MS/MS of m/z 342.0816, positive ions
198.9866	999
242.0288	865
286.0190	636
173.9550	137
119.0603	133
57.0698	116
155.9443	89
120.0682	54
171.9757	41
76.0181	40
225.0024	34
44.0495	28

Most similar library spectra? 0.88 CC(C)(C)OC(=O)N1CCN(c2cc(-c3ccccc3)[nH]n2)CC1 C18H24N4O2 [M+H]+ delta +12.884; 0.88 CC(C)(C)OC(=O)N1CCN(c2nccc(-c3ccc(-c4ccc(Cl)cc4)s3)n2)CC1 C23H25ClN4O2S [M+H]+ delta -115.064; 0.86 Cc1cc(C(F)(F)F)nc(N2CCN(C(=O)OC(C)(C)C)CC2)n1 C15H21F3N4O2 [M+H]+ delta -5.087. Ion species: [M+H]+. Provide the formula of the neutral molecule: C14H20BrN3O2. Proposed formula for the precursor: C14H21BrN3O2+. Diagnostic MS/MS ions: 57.0698 = butyl cation. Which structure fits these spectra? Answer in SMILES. O=C(OC(C)(C)C)N1CCN(c2ccc(Br)cn2)CC1. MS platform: Orbitrap ID-X, MSn scans merged into one pseudo-MS2. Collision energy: NCE 15/20/40/60 merged.
